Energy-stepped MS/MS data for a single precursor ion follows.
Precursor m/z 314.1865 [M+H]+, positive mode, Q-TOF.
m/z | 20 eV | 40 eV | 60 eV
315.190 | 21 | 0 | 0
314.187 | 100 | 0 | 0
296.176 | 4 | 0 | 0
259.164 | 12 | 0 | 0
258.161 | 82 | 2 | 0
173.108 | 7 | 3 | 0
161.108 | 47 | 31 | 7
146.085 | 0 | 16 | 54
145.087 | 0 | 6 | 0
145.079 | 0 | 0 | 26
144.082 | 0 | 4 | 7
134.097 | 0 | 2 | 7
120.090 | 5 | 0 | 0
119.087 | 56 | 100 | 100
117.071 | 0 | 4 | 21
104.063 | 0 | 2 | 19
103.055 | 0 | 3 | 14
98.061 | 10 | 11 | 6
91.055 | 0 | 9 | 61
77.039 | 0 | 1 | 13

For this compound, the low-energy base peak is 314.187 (C18H24N3O2+) and the high-energy base peak is 119.087 (C9H11+).
What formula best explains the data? C18H23N3O2
Connectivity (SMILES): CCC(=O)N1CCC(c2nc(Cc3cc(C)ccc3C)no2)C1
Identify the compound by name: 1-(3-{3-[(2,5-dimethylphenyl)methyl]-1,2,4-oxadiazol-5-yl}pyrrolidin-1-yl)propan-1-one
